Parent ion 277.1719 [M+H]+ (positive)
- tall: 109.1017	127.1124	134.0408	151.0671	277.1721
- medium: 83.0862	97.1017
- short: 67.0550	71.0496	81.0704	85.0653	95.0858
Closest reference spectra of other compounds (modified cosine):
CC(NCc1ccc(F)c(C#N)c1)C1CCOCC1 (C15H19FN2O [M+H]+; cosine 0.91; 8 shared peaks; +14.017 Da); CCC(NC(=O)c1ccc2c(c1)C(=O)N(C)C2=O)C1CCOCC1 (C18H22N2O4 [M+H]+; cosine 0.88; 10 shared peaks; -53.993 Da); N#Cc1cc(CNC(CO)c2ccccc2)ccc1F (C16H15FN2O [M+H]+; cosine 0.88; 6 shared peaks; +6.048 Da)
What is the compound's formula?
C16H21FN2O
Formula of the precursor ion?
C16H22FN2O+
Annotate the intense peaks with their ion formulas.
151.0671 C8H8FN2+; 134.0408 C8H5FN+; 127.1124 C8H15O+
Please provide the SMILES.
CC(CC1CCOCC1)NCc1cc(C#N)ccc1F
Instrument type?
Bruker timsTOF Pro 2
Energy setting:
20 eV
CCS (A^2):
166.7
